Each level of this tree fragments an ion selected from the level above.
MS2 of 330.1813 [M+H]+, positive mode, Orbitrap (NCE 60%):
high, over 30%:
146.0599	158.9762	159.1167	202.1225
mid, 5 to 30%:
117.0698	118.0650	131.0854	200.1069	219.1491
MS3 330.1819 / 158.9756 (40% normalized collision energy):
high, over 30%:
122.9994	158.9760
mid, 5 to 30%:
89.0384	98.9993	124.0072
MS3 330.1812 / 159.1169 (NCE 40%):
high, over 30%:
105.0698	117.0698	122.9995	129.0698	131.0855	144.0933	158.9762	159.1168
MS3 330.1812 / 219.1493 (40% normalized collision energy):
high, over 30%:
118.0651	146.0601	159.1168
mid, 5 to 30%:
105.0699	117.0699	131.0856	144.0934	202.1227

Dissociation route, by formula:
C18H24N3O3+, minus C6H9N3O3 gives C12H15+
C18H24N3O3+, minus C5H5NO2 gives C13H19N2O+
1. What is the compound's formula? C18H23N3O3
2. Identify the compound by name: Lenalidomide-C5-NH2
3. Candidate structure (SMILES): NCCCCCc1cccc2c1CN(C1CCC(=O)NC1=O)C2=O
